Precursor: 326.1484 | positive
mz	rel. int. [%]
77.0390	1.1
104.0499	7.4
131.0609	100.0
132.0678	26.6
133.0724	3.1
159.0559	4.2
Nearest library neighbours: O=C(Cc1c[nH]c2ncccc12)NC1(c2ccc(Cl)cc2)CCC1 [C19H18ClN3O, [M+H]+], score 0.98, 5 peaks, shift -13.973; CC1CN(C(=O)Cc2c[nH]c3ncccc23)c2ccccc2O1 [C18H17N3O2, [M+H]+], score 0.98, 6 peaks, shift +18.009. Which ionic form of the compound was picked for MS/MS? [M+H]+. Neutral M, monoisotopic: 325.1402. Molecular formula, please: C16H18F3N3O. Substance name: N-(cyclobutylmethyl)-2-{1H-pyrrolo[2,3-b]pyridin-3-yl}-N-(2,2,2-trifluoroethyl)acetamide. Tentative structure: C1(CN(CC(F)(F)F)C(=O)Cc2c[nH]c3ncccc23)CCC1. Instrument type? Bruker timsTOF Pro 2. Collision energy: 60 eV. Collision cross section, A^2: 178.5.
